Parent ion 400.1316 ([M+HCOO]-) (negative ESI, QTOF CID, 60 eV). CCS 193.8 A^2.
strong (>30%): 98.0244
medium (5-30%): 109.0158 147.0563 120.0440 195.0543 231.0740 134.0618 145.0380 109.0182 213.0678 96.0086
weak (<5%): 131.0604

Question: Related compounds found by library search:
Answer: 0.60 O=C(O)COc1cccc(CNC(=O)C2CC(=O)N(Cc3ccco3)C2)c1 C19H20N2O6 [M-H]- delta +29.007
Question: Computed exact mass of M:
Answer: 355.1332
Question: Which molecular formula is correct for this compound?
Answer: C19H18FN3O3
Question: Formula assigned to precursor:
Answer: C20H19FN3O5-
Question: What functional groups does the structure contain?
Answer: amide; lactam; benzene ring; aryl fluoride
Question: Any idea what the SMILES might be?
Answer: c1c(CNC(=O)C2CC(=O)N(c3ccccc3F)C2)cccc1C(N)=O
